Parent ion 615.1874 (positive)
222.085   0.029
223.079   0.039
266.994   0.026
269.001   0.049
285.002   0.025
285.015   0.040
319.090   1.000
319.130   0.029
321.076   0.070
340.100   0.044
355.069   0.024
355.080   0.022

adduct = [2M+Na]+
formula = C14H17FN2O2S
smiles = CSCc1cc(F)ccc1CNC(=O)C1CCC(=O)N1
instrument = Bruker timsTOF Pro 2
collision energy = 40 eV
ccs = 233.3
